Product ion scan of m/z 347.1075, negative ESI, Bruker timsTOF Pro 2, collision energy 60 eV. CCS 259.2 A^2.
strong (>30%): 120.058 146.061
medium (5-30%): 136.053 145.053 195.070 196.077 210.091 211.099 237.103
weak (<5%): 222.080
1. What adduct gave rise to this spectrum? [M-H]-
2. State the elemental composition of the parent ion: C17H19N2O4S-
3. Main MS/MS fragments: 120.058 C8H8O-
4. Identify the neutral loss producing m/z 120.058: C9H11N2O3S
5. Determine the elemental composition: C17H20N2O4S
6. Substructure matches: methoxy, aniline nitrogen, sulfonamide, benzene ring, pyridine
7. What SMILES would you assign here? C1Cc2ncc(NS(=O)(=O)c3cc(C)c(OC)c(C)c3)cc2CO1
